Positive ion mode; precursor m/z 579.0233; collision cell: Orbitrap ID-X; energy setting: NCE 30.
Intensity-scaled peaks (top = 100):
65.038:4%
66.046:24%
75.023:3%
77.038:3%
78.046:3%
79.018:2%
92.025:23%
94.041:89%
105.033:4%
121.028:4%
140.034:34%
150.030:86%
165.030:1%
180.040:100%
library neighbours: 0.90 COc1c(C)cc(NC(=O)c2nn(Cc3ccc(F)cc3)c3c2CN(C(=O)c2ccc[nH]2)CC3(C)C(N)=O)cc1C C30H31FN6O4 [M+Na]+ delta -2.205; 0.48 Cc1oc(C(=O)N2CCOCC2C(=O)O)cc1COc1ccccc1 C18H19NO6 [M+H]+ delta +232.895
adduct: [M]+
formula: C20H15N6O11S2+
fragments: 140.034 C6H6NO3+; 121.028 C7H5O2+; 105.033 C7H5O+; 78.046 C6H6+
diagnostic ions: 77.038 = phenyl
groups: methoxy, nitro, sulfonic acid, benzene ring
smiles: COc1cc([N+](=O)[O-])ccc1-[n+]1nc(-c2ccc(S(=O)(=O)O)cc2S(=O)(=O)O)nn1-c1ccc([N+](=O)[O-])cc1
name: WST-8
